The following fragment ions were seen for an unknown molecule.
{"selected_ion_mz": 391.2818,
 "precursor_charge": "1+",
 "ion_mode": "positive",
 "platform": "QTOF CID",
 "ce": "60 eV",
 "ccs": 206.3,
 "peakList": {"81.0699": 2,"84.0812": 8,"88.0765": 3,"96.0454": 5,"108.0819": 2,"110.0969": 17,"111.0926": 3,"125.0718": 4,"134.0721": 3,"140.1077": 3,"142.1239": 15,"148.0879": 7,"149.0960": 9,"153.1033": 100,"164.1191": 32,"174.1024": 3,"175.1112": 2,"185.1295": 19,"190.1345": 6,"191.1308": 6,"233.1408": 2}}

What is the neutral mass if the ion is [M+H]+? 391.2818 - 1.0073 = 390.2745 Da.
10 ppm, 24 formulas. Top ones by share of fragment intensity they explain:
C20H34N6O2 +0.5 ppm, 100%
C18H33F3N6 +6.8 ppm, 90%
C20H39FN2O2S +7.4 ppm, 86%
C15H32F2N10 -8.8 ppm, 91%
With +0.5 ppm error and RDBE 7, C20H34N6O2 fits the fragments better than the alternatives.
Explaining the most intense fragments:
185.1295 C9H17N2O2+, loss of C11H18N4
164.1191 C9H14N3+, loss of C11H21N3O2
153.1033 C8H13N2O+, loss of C12H22N4O
148.0879 C8H10N3+, loss of C12H25N3O2
142.1239 C8H16NO+, loss of C12H19N5O
110.0969 C7H12N+, loss of C13H23N5O2
84.0812 C5H10N+, loss of C15H25N5O2; tetrahydropyridinium (piperidine type)
Give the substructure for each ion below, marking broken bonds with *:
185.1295 *C(=O)NC1CCN(CCOC)CC1
153.1033 *CCN1CCC(NC(*)=O)CC1
142.1239 *C1CCN(CCOC)CC1
110.0969 *CCN1CCC(*)CC1
Verdict: COCCN1CCC(NC(=O)N2CCN(c3nccc(C(C)C)n3)CC2)CC1 (formula C20H34N6O2).
